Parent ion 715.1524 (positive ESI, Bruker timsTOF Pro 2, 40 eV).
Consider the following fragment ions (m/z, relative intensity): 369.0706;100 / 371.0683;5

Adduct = [2M+Na]+
Formula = C17H18N2O2S2
Rdbe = 10
